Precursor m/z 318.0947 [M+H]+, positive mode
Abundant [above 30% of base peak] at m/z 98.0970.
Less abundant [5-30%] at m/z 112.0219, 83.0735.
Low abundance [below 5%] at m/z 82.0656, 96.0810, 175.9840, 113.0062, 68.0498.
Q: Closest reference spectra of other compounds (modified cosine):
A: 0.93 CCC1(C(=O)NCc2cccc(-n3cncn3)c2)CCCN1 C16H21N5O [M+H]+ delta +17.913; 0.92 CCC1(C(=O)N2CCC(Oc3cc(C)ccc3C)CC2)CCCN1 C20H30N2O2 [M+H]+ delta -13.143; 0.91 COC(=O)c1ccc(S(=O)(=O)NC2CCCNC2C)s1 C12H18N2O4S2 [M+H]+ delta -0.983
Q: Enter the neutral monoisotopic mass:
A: 317.0868
Q: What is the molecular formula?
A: C12H19N3O3S2
Q: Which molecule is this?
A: 3,3-dimethyl-N-[(5-sulfamoylthiophen-2-yl)methyl]pyrrolidine-2-carboxamide
Q: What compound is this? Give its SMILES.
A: CC1(C)CCNC1C(=O)NCc1ccc(S(N)(=O)=O)s1
Q: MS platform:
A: Bruker timsTOF Pro 2
Q: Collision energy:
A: 40 eV
Q: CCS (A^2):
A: 177.8
